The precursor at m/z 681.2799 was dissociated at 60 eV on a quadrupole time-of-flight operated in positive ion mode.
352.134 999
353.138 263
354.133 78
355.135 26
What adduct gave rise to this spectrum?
[2M+Na]+
What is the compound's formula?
C19H23NO2S
What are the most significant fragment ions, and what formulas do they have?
352.134 C19H23NNaO2S+
